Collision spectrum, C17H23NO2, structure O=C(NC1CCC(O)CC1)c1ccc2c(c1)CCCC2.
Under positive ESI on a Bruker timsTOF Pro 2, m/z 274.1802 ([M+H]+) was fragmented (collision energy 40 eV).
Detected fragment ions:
# big peaks (over 30%)
91.0546 [C7H7+]
# mid-size peaks (5 to 30%)
79.0543 [C6H7+], 81.0699 [C6H9+], 131.0860 [C10H11+], 133.1017 [C10H13+], 159.0811 [C11H11O+], 176.1074 [C11H14NO+]
